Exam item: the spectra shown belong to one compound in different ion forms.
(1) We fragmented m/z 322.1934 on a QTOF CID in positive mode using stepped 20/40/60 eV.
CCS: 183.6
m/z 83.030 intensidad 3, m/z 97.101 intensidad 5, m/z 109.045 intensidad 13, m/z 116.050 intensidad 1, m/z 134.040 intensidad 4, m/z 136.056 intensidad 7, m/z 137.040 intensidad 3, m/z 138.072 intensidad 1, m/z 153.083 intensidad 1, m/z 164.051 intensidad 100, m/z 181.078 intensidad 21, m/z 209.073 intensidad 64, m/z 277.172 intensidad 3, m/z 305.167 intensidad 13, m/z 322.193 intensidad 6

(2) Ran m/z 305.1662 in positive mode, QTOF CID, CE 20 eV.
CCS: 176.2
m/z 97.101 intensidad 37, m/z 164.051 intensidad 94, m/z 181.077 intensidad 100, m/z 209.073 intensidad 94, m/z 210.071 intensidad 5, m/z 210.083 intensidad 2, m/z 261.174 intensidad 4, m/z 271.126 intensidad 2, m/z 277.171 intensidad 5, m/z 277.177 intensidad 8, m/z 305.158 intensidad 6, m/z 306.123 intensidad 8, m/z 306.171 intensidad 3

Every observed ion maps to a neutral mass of 321.1861 from 322.1934 as [M+H]+; 321.1855 from 305.1662 as [M+H-NH3]+.
FORMULA: C17H24FN3O2
FRAGMENTS: from the [M+H]+ precursor, 305.167 C17H22FN2O2+; 209.073 C10H10FN2O2+; 181.078 C9H10FN2O+; 164.051 C9H7FNO+; 109.045 C7H6F+
SMILES: Cc1c(F)cc(C(N)=O)cc1NCC(=O)NC1CCCCCC1
NAME: 3-{[(cycloheptylcarbamoyl)methyl]amino}-5-fluoro-4-methylbenzamide
